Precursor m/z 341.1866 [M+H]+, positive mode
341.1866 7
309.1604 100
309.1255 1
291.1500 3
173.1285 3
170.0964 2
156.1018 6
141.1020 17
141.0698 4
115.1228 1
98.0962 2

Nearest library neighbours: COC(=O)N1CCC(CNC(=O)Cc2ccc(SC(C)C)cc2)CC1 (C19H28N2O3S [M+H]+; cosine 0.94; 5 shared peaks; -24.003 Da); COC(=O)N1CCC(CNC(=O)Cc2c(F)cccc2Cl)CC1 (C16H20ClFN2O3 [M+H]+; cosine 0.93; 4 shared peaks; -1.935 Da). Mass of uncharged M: 340.1787. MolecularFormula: C20H24N2O3. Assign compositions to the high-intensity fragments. 309.1604 C19H21N2O2+; 173.1285 C8H17N2O2+; 156.1018 C8H14NO2+; 141.1020 C7H13N2O+; 141.0698 C11H9+. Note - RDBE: 10. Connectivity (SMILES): C(=O)(Cc1cccc2ccccc12)NCC1CCN(C(=O)OC)CC1. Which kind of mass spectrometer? Orbitrap ID-X. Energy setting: 20% (normalized).
